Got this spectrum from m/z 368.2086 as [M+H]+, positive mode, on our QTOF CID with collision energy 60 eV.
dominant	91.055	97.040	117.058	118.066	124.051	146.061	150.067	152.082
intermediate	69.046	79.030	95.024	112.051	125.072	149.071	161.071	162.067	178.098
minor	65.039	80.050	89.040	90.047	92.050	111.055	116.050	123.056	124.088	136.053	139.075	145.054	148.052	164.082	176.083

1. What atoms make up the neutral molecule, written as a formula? C20H25N5O2
2. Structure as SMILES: CCn1ccnc(N2CCC(NC(=O)c3cccnc3C3CC3)CC2)c1=O
3. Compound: 2-cyclopropyl-N-[1-(4-ethyl-3-oxo-3,4-dihydropyrazin-2-yl)piperidin-4-yl]pyridine-3-carboxamide
